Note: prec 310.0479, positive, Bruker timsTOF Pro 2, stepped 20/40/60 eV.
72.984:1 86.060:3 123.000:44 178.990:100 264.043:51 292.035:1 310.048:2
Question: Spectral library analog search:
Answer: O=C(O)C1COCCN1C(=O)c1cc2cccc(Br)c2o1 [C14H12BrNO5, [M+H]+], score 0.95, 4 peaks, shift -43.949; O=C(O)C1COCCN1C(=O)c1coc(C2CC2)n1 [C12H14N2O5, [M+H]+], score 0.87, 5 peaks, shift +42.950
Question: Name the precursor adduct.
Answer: [M+H]+
Question: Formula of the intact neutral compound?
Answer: C14H12ClNO5
Question: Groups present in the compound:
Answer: carboxylic acid; amide; benzene ring; morpholine; furan; aryl chloride
Question: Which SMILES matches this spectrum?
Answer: O=C(O)C1COCCN1C(=O)c1cc2cc(Cl)ccc2o1
